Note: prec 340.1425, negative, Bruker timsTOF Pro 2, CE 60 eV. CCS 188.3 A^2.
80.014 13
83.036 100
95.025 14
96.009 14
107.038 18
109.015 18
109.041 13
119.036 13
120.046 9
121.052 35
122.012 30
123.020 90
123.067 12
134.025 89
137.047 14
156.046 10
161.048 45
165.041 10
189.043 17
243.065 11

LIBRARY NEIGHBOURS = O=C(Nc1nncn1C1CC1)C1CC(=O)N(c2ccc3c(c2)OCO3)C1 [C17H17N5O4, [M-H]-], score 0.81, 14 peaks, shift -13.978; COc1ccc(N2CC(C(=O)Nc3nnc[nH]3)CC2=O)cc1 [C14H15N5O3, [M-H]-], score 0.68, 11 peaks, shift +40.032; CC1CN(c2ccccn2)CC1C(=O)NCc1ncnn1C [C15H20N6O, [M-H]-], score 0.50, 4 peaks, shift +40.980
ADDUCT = [M-H]-
FORMULA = C17H19N5O3
GROUPS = amide; lactam; methoxy; benzene ring
SMILES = COc1ccc(N2CC(C(=O)Nc3nncn3C3CC3)CC2=O)cc1
